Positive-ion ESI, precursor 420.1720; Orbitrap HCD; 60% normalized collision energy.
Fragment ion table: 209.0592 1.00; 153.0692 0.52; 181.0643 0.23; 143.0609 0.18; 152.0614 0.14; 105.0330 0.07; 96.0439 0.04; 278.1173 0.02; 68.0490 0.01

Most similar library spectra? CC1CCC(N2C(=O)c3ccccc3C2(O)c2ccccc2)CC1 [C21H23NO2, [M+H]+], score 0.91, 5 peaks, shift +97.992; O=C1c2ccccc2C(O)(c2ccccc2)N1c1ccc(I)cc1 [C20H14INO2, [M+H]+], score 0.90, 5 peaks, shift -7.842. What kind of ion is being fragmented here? [M+H]+. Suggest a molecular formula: C24H22FN3O3. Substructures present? amide, ketone, benzene ring, pyrrolidine, pyrimidine, aryl fluoride. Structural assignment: CCc1ncnc(OC2CCN(C(=O)c3ccccc3C(=O)c3ccccc3)C2)c1F.
